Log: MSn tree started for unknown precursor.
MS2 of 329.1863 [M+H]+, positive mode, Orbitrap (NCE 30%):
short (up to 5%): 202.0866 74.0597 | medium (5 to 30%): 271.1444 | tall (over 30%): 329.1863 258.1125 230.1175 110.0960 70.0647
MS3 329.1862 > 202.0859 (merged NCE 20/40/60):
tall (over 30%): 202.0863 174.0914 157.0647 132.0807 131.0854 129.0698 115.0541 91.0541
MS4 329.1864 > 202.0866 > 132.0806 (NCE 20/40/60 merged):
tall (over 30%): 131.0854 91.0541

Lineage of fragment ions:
C19H25N2O3+ -(C7H13NO)-> C12H12NO2+ -(C3H2O2)-> C9H10N+
Question: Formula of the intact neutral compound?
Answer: C19H24N2O3
Question: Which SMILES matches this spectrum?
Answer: N(C)(CC(O)CN1C(=O)CC2(CCc3ccccc32)C1=O)C1CC1
